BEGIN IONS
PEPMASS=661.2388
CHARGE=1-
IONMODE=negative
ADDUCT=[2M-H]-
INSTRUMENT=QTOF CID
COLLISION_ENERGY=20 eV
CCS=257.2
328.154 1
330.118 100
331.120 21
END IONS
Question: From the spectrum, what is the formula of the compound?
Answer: C18H21NO3S
Question: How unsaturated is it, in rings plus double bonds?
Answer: 9
